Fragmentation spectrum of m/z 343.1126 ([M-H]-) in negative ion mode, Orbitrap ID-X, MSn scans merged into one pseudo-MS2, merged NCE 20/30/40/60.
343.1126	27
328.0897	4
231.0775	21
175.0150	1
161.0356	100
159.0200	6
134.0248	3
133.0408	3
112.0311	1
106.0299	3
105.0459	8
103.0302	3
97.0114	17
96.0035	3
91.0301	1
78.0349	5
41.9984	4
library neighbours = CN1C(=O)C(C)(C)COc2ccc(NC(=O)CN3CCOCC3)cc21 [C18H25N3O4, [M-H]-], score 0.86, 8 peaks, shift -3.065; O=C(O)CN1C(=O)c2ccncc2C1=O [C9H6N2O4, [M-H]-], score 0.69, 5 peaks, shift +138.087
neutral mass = 344.1195
formula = C18H20N2O3S
precursor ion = C18H19N2O3S-
fragments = 231.0775 C12H11N2O3-; 161.0356 C8H5N2O2-; 97.0114 C5H5S-
diagnostic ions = 41.9984 = cyanate
groups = amide, lactam, benzene ring, thiophene
smiles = CN1C(=O)C(C)(C)COc2ccc(NC(=O)Cc3cccs3)cc21
